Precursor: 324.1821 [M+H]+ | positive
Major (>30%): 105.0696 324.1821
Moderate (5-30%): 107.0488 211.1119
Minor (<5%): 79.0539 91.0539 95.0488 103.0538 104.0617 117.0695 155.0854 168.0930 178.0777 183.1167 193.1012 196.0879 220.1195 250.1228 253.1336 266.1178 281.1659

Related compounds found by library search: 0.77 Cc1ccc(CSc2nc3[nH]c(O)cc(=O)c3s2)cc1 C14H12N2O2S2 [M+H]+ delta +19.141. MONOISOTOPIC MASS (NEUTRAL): 323.1746. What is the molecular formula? C18H21N5O. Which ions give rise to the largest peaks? 220.1195 C10H14N5O+, 211.1119 C15H15O+, 107.0488 C7H7O+, 105.0696 C8H9+, 79.0539 C6H7+. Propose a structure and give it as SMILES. CCn1nnnc1NCc1cccc(OCc2ccc(C)cc2)c1. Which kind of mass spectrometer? Orbitrap ID-X. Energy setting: merged NCE 20/30/60.
